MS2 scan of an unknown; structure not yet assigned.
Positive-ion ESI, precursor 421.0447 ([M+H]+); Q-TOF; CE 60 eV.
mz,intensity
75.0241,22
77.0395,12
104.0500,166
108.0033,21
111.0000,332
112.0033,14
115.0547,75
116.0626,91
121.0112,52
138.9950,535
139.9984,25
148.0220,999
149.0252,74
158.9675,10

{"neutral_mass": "420.0369", "precursor_ion": "C19H18ClN2O3S2+", "formula": "C19H17ClN2O3S2", "groups": "amide, benzene ring, thiazole, aryl chloride", "smiles": "CN(Cc1nc2ccccc2s1)C(=O)C1(S(=O)(=O)c2ccc(Cl)cc2)CC1", "name": "N-[(1,3-benzothiazol-2-yl)methyl]-1-(4-chlorobenzenesulfonyl)-N-methylcyclopropane-1-carboxamide"}
